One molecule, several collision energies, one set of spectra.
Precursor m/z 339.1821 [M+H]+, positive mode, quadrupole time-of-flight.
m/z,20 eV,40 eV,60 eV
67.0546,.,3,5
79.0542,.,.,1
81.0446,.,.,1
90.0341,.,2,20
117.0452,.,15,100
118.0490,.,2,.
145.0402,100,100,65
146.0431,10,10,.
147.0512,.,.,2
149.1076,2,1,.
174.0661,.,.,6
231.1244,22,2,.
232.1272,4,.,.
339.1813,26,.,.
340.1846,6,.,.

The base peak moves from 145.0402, C8H5N2O+, at the lowest energy to 117.0452, C7H5N2+, at the highest.
1. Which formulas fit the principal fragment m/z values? 231.1244 C12H15N4O+; 145.0402 C8H5N2O+; 117.0452 C7H5N2+; 90.0341 C6H4N+
2. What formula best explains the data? C19H22N4O2
3. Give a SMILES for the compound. C(C(=O)N1CCN(C(=O)c2ccc3[nH]cnc3c2)CC1)C1C=CCC1
